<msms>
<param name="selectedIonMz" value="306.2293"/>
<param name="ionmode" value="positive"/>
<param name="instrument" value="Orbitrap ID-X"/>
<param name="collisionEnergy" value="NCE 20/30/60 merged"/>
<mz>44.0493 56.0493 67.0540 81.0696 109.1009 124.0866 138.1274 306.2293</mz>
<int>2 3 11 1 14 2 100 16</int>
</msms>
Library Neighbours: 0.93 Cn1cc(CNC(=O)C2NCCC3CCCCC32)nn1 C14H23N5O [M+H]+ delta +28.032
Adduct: [M+H]+
Neutral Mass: 305.2216
Formula: C16H27N5O
Smiles: CCn1nc(C)c(CNC(=O)C2NCCC3CCCCC32)n1
